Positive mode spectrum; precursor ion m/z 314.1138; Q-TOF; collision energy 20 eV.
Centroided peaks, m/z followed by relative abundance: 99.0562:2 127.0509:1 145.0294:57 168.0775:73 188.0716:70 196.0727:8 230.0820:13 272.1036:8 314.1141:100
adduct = [M+H]+
neutral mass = 313.1063
precursor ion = C16H16N3O4+
fragments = 188.0716 C11H10NO2+, 168.0775 C7H10N3O2+, 145.0294 C9H5O2+
formula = C16H15N3O4
groups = amide; benzene ring; morpholine; furan
smiles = Cc1nnc(C2CN(C(=O)c3cc4ccccc4o3)CCO2)o1
name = 4-(1-benzofuran-2-carbonyl)-2-(5-methyl-1,3,4-oxadiazol-2-yl)morpholine
